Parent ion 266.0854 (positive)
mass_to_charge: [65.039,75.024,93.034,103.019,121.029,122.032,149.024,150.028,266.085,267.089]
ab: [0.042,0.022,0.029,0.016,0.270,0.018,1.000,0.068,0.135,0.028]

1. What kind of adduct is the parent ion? [M+H]+
2. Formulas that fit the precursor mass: C13H13ClFN3 (-0.3 ppm), C13H15NO3S (+3.2 ppm), C6H15F3N3O3P (-8.3 ppm); 21 CHNOPSFCl formulas within 10 ppm
3. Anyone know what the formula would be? C13H15NO3S
4. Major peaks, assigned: 149.024 C8H5O3+; 121.029 C7H5O2+; 65.039 C5H5+
5. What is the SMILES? O=C(O)c1cccc(C(=O)N2CCCSCC2)c1
6. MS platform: Bruker timsTOF Pro 2
7. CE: 20/40/60 eV combined
8. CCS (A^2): 160.9
